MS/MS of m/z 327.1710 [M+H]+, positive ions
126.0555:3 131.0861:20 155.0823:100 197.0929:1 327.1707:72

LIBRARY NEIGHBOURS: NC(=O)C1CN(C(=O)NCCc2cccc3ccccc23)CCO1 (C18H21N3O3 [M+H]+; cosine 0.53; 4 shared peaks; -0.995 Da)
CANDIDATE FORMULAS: C13H28Cl2N4O (-0.9 ppm), C19H22N2O3 (+2.1 ppm), C17H27O4P (-3.0 ppm), C9H20F2N8O3 (+3.3 ppm), C10H27N6O2PS (-5.1 ppm); 39 CHNOPSFCl formulas within 10 ppm
FORMULA: C19H22N2O3
PRECURSOR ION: C19H23N2O3+
SMILES: O=C(CC1CCCc2ccccc21)N1CC(c2cc(CO)on2)C1
INSTRUMENT: Bruker timsTOF Pro 2
COLLISION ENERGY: 20 eV
CCS: 179.0
